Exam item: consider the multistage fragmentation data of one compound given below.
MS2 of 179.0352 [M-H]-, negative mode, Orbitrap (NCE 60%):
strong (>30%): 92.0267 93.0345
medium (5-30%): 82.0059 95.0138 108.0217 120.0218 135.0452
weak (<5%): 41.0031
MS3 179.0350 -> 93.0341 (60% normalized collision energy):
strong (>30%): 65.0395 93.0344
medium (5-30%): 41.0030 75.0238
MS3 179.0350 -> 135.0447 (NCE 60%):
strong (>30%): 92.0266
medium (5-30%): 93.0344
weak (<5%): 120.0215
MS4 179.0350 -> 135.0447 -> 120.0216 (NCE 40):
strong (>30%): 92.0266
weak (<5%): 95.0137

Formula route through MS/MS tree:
C9H7O4- -(C3H2O3)-> C6H5O-
C9H7O4- -(CO2)-> C8H7O2- -(CH3)-> C7H4O2-
Question: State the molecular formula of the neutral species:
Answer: C9H8O4
Question: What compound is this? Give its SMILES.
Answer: CC(=O)c1ccc(O)c(C(=O)O)c1
Question: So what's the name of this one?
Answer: 5-Acetylsalicylic acid
